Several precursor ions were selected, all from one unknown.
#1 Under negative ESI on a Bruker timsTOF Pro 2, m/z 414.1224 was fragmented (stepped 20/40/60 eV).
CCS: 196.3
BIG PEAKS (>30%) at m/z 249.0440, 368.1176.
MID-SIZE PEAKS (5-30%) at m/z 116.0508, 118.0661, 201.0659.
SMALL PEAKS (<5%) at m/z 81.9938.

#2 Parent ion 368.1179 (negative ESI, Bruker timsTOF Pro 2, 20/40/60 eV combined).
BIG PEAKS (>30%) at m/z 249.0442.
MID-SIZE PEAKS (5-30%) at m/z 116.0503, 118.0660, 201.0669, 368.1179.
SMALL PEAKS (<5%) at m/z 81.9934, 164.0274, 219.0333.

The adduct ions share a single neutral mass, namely 369.1242 from 414.1224 as [M+HCOO]-, 369.1252 from 368.1179 as [M-H]-.
Question: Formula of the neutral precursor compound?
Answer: C20H20ClN3O2
Question: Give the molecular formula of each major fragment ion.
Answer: from the [M-H]- precursor, 249.0442 C12H10ClN2O2-, 219.0333 C11H8ClN2O-, 201.0669 C11H9N2O2-, 118.0660 C8H8N-, 116.0503 C8H6N-
Question: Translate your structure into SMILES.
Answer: O=C(NCC(=O)N1CCc2ccccc21)N1CCc2cc(Cl)ccc2C1
